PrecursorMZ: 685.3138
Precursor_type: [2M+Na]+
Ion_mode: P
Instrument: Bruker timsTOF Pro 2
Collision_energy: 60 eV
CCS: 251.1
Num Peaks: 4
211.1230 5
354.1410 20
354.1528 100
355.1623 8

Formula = C14H20F3N5O
Precursor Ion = C28H40F6N10NaO2+
Rdbe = 6
Groups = lactam, piperazine, pyrimidine, trifluoromethyl
Smiles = CCCC1C(=O)NCCN1c1nc(N(C)C)cc(C(F)(F)F)n1
